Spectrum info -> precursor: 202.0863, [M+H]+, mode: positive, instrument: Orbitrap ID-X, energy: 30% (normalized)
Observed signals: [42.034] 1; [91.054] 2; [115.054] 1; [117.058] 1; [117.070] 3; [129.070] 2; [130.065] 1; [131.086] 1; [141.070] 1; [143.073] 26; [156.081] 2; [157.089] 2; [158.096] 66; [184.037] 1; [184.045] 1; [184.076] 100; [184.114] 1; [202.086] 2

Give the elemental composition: C12H11NO2
What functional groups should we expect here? carboxylic acid, benzene ring
Q: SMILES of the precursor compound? Cn1ccc(C(=O)O)c1-c1ccccc1
